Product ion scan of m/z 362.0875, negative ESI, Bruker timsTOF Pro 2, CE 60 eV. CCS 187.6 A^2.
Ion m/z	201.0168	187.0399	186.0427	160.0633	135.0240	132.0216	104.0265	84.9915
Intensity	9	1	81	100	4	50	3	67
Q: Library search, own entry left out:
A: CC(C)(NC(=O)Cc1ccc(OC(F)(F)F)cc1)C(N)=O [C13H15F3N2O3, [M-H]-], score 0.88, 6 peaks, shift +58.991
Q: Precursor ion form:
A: [M-H]-
Q: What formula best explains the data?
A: C16H12F3N5O2
Q: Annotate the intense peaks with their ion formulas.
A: 201.0168 C9H4F3O2-; 186.0427 C8H4N5O-; 160.0633 C7H6N5-; 84.9915 CF3O-
Q: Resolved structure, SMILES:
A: O=C(Cc1ccc(OC(F)(F)F)cc1)Nc1nnc(-c2ccccn2)[nH]1
